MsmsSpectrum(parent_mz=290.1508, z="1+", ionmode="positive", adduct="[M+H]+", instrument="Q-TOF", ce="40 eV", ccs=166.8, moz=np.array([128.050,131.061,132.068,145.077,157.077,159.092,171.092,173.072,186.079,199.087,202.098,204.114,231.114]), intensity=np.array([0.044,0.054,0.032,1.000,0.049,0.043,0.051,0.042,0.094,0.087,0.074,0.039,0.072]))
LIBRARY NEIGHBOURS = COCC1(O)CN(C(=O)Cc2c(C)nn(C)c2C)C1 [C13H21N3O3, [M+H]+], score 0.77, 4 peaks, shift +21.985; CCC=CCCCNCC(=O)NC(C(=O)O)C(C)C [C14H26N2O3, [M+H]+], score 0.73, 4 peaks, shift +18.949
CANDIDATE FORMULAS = C15H19N3O3 (+3.1 ppm), C13H21F2N3S (+3.8 ppm), C13H16FN7 (-5.5 ppm), C10H19F4N3O2 (+7.6 ppm), C15H22ClF2N (+9.1 ppm); 20 CHNOPSFCl formulas within 10 ppm
FORMULA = C15H19N3O3
PRECURSOR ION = C15H20N3O3+
SMILES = n1(CC(=O)NC)ccc2ccc(NC(=O)CCOC)cc21
NAME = 3-methoxy-N-{1-[(methylcarbamoyl)methyl]-1H-indol-6-yl}propanamide
